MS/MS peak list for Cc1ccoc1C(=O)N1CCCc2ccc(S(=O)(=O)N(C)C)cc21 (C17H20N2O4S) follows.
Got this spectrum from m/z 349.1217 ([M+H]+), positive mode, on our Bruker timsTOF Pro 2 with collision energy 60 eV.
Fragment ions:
strong (>30%): 109.029 129.070 156.081 184.076
medium (5-30%): 128.062 154.067 167.074 168.081
